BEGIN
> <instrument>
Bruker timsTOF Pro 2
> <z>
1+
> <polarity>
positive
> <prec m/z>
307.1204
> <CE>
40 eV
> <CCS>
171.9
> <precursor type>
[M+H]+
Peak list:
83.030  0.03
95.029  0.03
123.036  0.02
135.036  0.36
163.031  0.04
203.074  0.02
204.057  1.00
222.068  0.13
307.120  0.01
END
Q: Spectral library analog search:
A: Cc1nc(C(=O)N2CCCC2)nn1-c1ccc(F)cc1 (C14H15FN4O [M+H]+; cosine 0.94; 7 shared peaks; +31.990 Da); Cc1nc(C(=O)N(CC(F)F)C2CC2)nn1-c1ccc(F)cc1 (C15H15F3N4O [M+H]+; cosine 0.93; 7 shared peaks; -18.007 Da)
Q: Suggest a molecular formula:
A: C14H15FN4O3
Q: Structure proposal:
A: Cc1nc(C(=O)N2CC(O)(CO)C2)nn1-c1ccc(F)cc1
